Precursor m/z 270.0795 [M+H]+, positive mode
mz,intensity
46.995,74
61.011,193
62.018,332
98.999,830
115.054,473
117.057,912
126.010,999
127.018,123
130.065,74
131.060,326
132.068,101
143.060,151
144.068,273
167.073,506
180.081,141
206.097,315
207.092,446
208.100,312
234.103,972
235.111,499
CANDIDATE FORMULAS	C15H12ClN3 (+0.9 ppm), C7H16ClN5O2S (+3.3 ppm), C13H8FN5O (+3.5 ppm); 11 CHNOPSFCl formulas within 5 ppm
FORMULA	C15H12ClN3
RDBE	11
SMILES	c1cc(Nc2cccc(-c3cn[nH]c3)c2)ccc1Cl
NAME	GKI-1
INSTRUMENT	Orbitrap ID-X
COLLISION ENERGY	60% (normalized)
